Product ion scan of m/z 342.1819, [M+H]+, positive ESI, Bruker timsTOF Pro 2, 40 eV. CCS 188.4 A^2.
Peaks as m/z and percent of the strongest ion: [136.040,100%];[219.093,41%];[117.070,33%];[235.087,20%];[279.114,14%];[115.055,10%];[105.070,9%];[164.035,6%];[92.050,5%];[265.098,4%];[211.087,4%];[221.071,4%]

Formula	C19H23N3O3
Smiles	COC(=O)c1cccc(C(=O)NCC(c2ccc(C)cc2)N(C)C)n1
